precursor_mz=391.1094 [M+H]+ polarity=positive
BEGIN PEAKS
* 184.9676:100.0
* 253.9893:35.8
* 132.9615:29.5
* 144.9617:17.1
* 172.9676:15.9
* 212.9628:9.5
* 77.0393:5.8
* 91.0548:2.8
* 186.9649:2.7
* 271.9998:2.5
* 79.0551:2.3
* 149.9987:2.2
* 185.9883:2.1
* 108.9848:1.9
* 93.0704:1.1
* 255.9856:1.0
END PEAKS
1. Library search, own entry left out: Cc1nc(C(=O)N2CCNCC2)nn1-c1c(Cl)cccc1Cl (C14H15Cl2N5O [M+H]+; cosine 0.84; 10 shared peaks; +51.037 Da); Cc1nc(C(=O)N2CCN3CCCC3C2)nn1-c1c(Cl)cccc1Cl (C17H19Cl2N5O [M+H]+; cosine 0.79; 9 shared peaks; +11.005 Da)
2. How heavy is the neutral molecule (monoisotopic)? 390.1014
3. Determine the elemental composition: C19H20Cl2N4O
4. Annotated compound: 1-(2,6-dichlorophenyl)-3-(2,3-dicyclopropylazetidine-1-carbonyl)-5-methyl-1H-1,2,4-triazole
5. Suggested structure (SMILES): Cc1nc(C(=O)N2CC(C3CC3)C2C2CC2)nn1-c1c(Cl)cccc1Cl
6. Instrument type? Bruker timsTOF Pro 2
7. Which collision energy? 60 eV
8. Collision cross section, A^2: 191.1
